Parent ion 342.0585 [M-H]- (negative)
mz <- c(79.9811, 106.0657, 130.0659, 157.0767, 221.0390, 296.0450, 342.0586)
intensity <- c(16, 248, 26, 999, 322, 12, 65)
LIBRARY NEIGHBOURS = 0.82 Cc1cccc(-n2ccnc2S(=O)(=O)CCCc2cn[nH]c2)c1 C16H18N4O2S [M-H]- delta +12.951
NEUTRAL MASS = 343.0660
CANDIDATE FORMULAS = C13H17N3O4S2 (-0.8 ppm), C12H17Cl2F2N3O2 (-2.4 ppm), C8H13Cl2F2N9 (+5.5 ppm); 96 CHNOPSFCl formulas within 10 ppm
FORMULA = C13H17N3O4S2
GROUPS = sulfone; sulfonamide; benzene ring; imidazole
SMILES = Cc1cccc(-n2ccnc2S(=O)(=O)CCCS(N)(=O)=O)c1
INSTRUMENT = Bruker timsTOF Pro 2
COLLISION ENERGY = stepped 20/40/60 eV
CCS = 180.8
